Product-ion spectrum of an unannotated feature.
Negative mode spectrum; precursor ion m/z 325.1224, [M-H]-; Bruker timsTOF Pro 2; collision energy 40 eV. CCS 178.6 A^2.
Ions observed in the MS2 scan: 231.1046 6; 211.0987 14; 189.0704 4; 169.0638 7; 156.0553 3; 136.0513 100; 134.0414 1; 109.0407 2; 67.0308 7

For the [M-H]- case the neutral comes to 325.1224 + 1.0073 = 326.1297 Da.
Formula: C16H15FN6O, +1.7 ppm, RDBE 12 (one of 55 candidates at 10 ppm).
Interpretation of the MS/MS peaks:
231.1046 C12H12FN4-, loss of C4H2N2O
211.0987 C12H11N4-, loss of C4H3FN2O
156.0553 C9H6N3-, loss of C7H8FN3O
136.0513 C6H6N3O-, loss of C10H8FN3
Fragment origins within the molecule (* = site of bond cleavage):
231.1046 *N1CCn2c(Cc3ccccc3F)nnc2C1
211.0987 *c1ccccc1Cc1nnc2n1CCN(*)C2
This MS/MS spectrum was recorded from C1Cn2c(Cc3ccccc3F)nnc2CN1C(=O)c1cc[nH]n1, which has the formula C16H15FN6O.
